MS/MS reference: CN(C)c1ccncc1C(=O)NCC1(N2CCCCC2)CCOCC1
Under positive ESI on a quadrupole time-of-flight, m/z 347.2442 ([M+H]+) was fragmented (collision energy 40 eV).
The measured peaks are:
86.097 4 C5H12N+
121.077 6 C7H9N2+
149.071 100 C8H9N2O+
232.145 10 C13H18N3O+
262.155 19 C14H20N3O2+
CCS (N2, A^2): 184.6
